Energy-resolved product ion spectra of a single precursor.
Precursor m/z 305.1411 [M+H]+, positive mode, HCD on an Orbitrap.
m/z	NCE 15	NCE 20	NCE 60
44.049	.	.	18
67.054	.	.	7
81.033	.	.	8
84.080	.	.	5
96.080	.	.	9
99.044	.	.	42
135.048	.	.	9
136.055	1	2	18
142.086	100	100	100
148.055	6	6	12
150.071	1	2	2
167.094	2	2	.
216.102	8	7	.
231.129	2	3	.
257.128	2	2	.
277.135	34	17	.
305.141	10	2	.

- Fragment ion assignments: 142.086 C7H12NO2+; 99.044 C5H7O2+; 44.049 C2H6N+
- Molecular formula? C15H17FN4O2
- Structure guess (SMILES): O=C(O)C1CCN(Cc2cnnn2-c2ccccc2F)CC1
